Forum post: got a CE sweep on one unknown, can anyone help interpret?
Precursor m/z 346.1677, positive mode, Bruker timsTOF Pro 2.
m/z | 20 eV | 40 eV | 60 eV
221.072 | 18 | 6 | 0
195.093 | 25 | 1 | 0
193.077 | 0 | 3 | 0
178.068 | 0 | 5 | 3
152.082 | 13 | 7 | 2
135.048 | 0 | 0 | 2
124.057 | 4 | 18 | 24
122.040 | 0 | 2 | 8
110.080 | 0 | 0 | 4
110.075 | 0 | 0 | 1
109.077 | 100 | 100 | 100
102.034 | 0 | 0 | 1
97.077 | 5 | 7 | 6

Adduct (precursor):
[M+H]+
Which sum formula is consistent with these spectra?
C17H20FN5O2
Report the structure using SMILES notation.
Cc1c(CNC(=O)NC2CCN(c3ccccc3F)C2=O)cnn1C
